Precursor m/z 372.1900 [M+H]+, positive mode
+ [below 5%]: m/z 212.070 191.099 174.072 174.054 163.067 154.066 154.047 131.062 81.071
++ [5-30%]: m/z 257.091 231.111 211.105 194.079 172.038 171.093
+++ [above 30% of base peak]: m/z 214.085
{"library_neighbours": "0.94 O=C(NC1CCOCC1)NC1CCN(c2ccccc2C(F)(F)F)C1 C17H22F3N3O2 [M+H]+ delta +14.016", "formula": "C18H24F3N3O2", "precursor_ion": "C18H25F3N3O2+", "fragments": "257.091 C12H12F3N2O+, 231.111 C11H14F3N2+, 214.085 C11H11F3N+", "rdbe": "7", "smiles": "O=C(NC1CCC(O)CC1)NC1CCN(c2ccccc2C(F)(F)F)C1", "instrument": "Bruker timsTOF Pro 2", "collision_energy": "40 eV", "ccs": "186.2"}
